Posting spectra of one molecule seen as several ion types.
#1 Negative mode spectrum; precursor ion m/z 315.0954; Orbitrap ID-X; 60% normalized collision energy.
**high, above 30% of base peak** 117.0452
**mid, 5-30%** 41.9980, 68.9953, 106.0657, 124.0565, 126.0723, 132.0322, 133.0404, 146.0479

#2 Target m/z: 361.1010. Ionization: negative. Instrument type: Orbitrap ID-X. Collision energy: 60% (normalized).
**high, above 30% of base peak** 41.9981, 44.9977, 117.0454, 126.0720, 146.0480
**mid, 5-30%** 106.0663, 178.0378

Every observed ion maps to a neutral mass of 316.1027 from 315.0954 as [M-H]-; 316.1028 from 361.1010 as [M+HCOO]-.
Empirical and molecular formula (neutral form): C14H15F3N2O3. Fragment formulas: from the [M+HCOO]- precursor, 146.0480 C8H6N2O-, 126.0720 C7H9FN-, 117.0454 C7H5N2-, 44.9977 CHO2-, 41.9981 CNO-. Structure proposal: C(F)(F)(F)C1CCN(C(=O)c2ccnc(C(=O)O)c2)C1(C)C.
